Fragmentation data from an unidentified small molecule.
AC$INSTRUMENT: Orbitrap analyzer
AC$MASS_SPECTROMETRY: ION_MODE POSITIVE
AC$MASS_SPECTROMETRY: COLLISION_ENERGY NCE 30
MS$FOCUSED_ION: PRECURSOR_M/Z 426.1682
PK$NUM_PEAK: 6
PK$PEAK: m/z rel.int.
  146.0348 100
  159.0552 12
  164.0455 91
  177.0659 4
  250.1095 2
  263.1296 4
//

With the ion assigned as [M+H]+, the free molecule has mass 426.1682 - 1.0073 = 425.1609.
5 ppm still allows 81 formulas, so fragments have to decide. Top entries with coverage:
C20H20FN7O3 -0.6 ppm, 100%
C21H24N5O3P -1.8 ppm, 100%
C23H19N7O2 +2.1 ppm, 100%
Coverage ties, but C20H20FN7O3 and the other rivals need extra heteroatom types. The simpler C23H19N7O2 is right (+2.1 ppm; RDBE 18).
Fragment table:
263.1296 C16H15N4+, loss of C7H5N3O2
177.0659 C9H9N2O2+, loss of C14H11N5
159.0552 C9H7N2O+, loss of C14H13N5O
146.0348 C7H4N3O+, loss of C16H16N4O
Give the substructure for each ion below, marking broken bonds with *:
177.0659 *C(=O)Nc1ccc(NC(*)=O)c(C)c1
159.0552 *C(=O)c1nn(C)c2ccccc12
146.0348 *C(=O)c1cnn2cccnc12
This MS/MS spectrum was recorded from Cc1cc(NC(=O)c2nn(C)c3ccccc23)ccc1NC(=O)c1cnn2cccnc12, which has the formula C23H19N7O2.
Positional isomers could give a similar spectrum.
